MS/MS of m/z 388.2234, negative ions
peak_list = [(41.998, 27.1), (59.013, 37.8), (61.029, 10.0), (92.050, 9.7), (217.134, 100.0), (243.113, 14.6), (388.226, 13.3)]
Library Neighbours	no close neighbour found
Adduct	[M-H]-
Neutral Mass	389.2315
Formula	C21H31N3O4
Precursor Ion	C21H30N3O4-
Fragments	243.113 C14H15N2O2-, 217.134 C13H17N2O-, 61.029 C2H5O2-, 59.013 C2H3O2-, 41.998 CNO-
Rdbe	8
Smiles	O=C(Nc1ccc(C(=O)N2CCCCCC2)cc1)N1CCC(OCCO)CC1
Instrument	Orbitrap ID-X
Collision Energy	45% (normalized)
